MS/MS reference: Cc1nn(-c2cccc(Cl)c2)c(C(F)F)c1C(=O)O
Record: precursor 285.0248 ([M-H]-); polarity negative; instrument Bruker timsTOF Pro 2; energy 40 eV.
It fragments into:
S (> 30 %)	180.0021
M (5–30 %)	159.9961,201.0219,241.0351,175.0073,165.0450,151.0056,174.0111
W (≤ 5 %)	138.0346,221.0314,221.0242
CCS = 161.4
